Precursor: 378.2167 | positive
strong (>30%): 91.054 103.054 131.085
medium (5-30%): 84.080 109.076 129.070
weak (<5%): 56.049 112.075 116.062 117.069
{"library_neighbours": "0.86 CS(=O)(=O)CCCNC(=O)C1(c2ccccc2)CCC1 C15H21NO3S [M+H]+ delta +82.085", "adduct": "[M+H]+", "neutral_mass": "377.2103", "candidate_formulas": "C23H27N3O2 (-2.4 ppm), C16H32F4NO2P (-3.3 ppm), C16H27N9S (-4.2 ppm); 22 CHNOPSFCl formulas within 5 ppm", "formula": "C23H27N3O2", "diagnostic_ions": "84.080 = tetrahydropyridinium (piperidine type)", "smiles": "Cc1ccc(NC(=O)C2CCCN(C(=O)C3(c4ccccc4)CCC3)C2)nc1", "instrument": "Orbitrap ID-X", "collision_energy": "60% (normalized)"}
